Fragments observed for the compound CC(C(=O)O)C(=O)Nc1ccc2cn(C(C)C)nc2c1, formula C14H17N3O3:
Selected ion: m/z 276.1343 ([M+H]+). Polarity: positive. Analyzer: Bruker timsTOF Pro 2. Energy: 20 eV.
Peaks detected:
190.098 235; 216.078 24; 232.145 999; 234.088 85; 276.135 279
